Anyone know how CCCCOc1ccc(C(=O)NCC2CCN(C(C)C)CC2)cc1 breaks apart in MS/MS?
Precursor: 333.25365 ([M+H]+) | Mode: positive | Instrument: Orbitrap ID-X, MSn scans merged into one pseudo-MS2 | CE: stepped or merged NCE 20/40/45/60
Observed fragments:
121.02824:999[C7H5O2+] 65.03846:921[C5H5+] 333.25367:482[C20H33N2O2+] 140.14316:365[C9H18N+] 98.09628:311[C6H12N+] 177.09095:268[C11H13O2+] 121.03936:225 111.04393:156 164.11812:48 121.07584:43[C7H9N2+] 93.03338:40[C6H5O+] 57.06978:39[C4H9+] 41.03857:22[C3H5+] 69.06973:22[C5H9+]
